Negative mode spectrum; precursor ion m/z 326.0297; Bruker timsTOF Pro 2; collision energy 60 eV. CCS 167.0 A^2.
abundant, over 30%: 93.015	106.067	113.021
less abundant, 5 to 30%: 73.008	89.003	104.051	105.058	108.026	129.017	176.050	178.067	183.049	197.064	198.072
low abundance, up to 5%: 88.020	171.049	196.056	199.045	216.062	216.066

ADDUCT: [M-H]-
CANDIDATE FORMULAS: C10H16ClFN3O2PS (-1.1 ppm), C14H15Cl2N3S (+1.8 ppm), C14H11F2NO4S (-2.2 ppm), C13H10FNO8 (-6.3 ppm); 87 CHNOPSFCl formulas within 10 ppm
FORMULA: C14H11F2NO4S
FRAGMENTS: 113.021 C6H3F2-, 105.058 C7H7N-, 104.051 C7H6N-, 93.015 C6H2F-, 89.003 C6HO-
GROUPS: carboxylic acid; aniline nitrogen; sulfonamide; benzene ring; aryl fluoride
SMILES: Cc1ccc(NS(=O)(=O)c2ccc(F)cc2F)cc1C(=O)O
NAME: 5-(2,4-difluorobenzenesulfonamido)-2-methylbenzoic acid
